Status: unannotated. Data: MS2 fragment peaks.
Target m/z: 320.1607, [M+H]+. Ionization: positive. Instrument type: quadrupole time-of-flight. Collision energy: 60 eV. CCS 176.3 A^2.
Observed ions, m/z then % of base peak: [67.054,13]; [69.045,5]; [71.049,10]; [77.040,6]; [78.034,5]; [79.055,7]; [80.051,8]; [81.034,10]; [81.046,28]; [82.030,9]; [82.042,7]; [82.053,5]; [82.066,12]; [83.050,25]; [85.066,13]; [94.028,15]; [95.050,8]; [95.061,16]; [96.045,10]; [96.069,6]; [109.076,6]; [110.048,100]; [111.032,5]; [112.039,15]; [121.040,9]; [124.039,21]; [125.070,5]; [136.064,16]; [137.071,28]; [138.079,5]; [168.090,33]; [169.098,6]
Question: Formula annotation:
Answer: C16H21N3O4
Question: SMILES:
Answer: c1(OCc2nnc(C3CCCOC3)o2)cccnc1OC(C)C
